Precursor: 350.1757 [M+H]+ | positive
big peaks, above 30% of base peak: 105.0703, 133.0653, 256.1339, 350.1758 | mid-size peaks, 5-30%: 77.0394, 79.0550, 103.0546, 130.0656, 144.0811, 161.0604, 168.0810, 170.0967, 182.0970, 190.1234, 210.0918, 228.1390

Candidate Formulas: C22H23NO3 (+1.8 ppm), C11H25F2N3O7 (+6.8 ppm), C19H27NO3S (-7.9 ppm), C10H20F5N7O (+9.9 ppm); 45 CHNOPSFCl formulas within 10 ppm
Formula: C22H23NO3
Groups: amide, benzene ring
Smiles: O=C(N1CC2(CCOCC2)c2ccccc21)C1(Oc2ccccc2)CC1
Instrument: Bruker timsTOF Pro 2
Collision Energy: stepped 20/40/60 eV
Ccs: 181.3
